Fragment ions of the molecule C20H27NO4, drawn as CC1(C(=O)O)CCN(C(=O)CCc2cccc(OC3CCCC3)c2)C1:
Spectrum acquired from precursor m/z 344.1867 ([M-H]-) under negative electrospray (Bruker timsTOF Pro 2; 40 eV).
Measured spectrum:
peak_mz	norm. int.	label
119.050	0.07	C8H7O-
121.066	0.06	C8H9O-
128.072	1.00	C6H10NO2-
147.045	0.11	C9H7O2-
164.072	0.83	C9H10NO2-
232.135	0.52	C14H18NO2-
300.197	0.17	C19H26NO2-
344.187	0.03	C20H26NO4-
CCS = 183.2
